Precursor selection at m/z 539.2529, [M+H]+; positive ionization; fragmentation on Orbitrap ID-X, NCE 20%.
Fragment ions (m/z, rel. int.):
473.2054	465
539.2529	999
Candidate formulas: C26H37ClF2N6S (-0.1 ppm), C28H35ClN6O3 (-0.5 ppm), C26H44Cl2O7 (-1.5 ppm), C18H41ClFN6O7P (+1.7 ppm); 184 CHNOPSFCl formulas within 5 ppm
Molecular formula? C28H35ClN6O3
Label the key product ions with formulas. 473.2054 C23H30ClN6O3+
SMILES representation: N(c1ncc(Cl)c(NC2C3C=CC(C3)C2C(N)=O)n1)c1ccc2c(c1OC)CCC(N1CCOCC1)CC2
